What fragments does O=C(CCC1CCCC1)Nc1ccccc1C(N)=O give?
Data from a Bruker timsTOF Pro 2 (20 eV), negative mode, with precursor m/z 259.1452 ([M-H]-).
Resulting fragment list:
{117.046, 21%} = C7H5N2-,{135.057, 100%} = C7H7N2O-,{241.135, 32%} = C15H17N2O-,{259.146, 45%} = C15H19N2O2-
Collision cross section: 166.4
